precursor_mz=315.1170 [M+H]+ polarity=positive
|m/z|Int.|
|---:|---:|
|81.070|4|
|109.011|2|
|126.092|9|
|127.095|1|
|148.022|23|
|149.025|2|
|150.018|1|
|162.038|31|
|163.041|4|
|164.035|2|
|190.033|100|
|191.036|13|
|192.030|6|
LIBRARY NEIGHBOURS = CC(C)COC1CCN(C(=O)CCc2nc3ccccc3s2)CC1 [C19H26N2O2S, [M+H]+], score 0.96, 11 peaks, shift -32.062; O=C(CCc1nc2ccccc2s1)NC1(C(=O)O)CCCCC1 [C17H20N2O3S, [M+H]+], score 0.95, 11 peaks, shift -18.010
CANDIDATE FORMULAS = C25H14 (+0.6 ppm), C12H13F3N6O (-1.8 ppm), C8H19ClN6O5 (-2.6 ppm), C17H18N2O2S (+2.6 ppm), C9H14F4N6O2 (-5.5 ppm); 52 CHNOPSFCl formulas within 10 ppm
FORMULA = C17H18N2O2S
FRAGMENTS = 190.033 C10H8NOS+; 162.038 C9H8NS+; 148.022 C8H6NS+
SMILES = O=C1CCC2(C(=O)N3CC4CCC3C4)Sc3ccccc3N12
NAME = 6-{2-azabicyclo[2.2.1]heptane-2-carbonyl}-7-thia-2-azatricyclo[6.4.0.0,2,6]dodeca-1(12),8,10-trien-3-one
INSTRUMENT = Bruker timsTOF Pro 2
COLLISION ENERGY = 40 eV
CCS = 168.2
